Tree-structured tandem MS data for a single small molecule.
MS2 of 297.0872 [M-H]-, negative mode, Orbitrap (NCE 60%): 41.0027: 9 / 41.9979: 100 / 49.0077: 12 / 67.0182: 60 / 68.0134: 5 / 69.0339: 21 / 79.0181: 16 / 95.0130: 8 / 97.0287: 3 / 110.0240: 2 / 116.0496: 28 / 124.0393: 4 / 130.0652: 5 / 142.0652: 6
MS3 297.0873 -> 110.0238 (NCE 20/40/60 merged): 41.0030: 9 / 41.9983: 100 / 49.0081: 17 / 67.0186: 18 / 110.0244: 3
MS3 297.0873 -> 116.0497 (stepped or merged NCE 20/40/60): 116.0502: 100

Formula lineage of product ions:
C16H13N2O4- -(C11H9NO2)-> C5H4NO2-
C16H13N2O4- -(C8H7NO4)-> C8H6N-
FORMULA: C16H14N2O4
SMILES: O=C(NC(Cc1c[nH]c2ccccc12)C(=O)O)c1ccco1
NAME: 2-[(Furan-2-carbonyl)-amino]-3-(1H-indol-3-yl)-propionic acid
